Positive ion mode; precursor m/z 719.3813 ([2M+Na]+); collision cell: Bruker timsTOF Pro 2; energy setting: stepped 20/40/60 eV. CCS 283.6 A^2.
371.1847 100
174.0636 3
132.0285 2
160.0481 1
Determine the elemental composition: C21H24N4O. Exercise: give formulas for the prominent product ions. 371.1847 C21H24N4NaO+. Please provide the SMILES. CCN(C(=O)c1cn(C)cn1)C(c1cccnc1)c1cc(C)cc(C)c1.
